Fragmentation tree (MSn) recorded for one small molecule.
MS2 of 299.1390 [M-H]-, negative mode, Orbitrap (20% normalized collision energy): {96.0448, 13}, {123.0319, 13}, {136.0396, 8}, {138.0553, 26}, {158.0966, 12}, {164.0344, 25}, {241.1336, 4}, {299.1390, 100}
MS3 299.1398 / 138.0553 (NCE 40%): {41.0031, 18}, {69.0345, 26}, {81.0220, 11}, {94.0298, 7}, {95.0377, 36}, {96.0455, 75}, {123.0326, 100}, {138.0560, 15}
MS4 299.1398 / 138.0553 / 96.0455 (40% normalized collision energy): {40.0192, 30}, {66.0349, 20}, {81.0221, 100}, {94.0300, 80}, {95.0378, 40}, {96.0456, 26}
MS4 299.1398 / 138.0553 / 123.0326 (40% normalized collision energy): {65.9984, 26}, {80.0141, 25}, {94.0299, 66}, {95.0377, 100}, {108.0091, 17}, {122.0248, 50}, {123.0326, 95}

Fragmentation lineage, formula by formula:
C17H19N2O3-, minus C10H11NO gives C7H8NO2-, minus C2H2O gives C5H6NO-
C17H19N2O3-, minus C10H11NO gives C7H8NO2-, minus CH3 gives C6H5NO2-
- So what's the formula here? C17H20N2O3
- Give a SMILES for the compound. Cc1[nH]ccc(=O)c1OCC(=O)Nc1ccc(C(C)C)cc1
